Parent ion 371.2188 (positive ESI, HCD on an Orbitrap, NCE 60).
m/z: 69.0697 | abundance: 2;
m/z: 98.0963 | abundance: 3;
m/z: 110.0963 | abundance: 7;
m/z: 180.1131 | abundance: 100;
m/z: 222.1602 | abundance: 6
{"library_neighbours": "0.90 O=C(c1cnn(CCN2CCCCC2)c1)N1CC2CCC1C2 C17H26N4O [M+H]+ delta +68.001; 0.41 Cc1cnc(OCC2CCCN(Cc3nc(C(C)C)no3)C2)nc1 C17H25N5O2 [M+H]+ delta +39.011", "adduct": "[M+H]+", "neutral_mass": "370.2117", "formula": "C19H26N6O2", "smiles": "Cc1cn2nc(OCC3CCN(Cc4nc(C(C)C)no4)CC3)ccc2n1"}
